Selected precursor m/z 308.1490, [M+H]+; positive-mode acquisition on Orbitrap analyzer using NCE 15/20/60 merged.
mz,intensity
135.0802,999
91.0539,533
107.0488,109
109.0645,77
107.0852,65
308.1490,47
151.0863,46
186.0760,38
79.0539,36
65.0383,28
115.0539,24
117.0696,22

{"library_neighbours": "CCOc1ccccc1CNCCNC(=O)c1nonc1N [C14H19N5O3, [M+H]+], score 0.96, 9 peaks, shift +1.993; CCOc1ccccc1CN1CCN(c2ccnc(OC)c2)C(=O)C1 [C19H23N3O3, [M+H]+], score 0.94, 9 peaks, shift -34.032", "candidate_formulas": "C16H21NO5 (-0.8 ppm), C11H22ClN5O3 (+2.0 ppm), C10H22N5O4P (+2.5 ppm), C9H21N7O3S (-3.0 ppm), C9H18F5N5O (-4.6 ppm); 13 CHNOPSFCl formulas within 5 ppm", "formula": "C16H21NO5", "smiles": "CCOc1ccccc1CNC(=O)C1CC(C)C(C(=O)O)O1"}
